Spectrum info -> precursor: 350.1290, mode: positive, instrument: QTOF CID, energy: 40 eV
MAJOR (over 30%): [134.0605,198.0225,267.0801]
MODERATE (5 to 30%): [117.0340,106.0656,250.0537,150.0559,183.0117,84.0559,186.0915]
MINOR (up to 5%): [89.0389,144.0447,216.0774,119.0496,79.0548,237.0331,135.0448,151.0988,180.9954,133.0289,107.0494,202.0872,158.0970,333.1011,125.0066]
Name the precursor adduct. [M+H]+
Formulas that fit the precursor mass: C9H18F3N5O6 (+2.3 ppm), C15H19N5O3S (+2.5 ppm), C17H20ClN3O3 (+6.9 ppm), C9H24ClN5O5S (+8.8 ppm); 80 CHNOPSFCl formulas within 10 ppm
Which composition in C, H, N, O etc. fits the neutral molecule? C15H19N5O3S
Main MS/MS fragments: 267.0801 C12H15N2O3S+, 198.0225 C8H8NO3S+, 134.0605 C8H8NO+, 117.0340 C8H5O+, 106.0656 C7H8N+
SMILES: Cc1ccc(S(=O)(=O)N2CCCC2c2nncn2C)cc1C(N)=O
Molecule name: 2-methyl-5-{[2-(4-methyl-4H-1,2,4-triazol-3-yl)pyrrolidin-1-yl]sulfonyl}benzamide
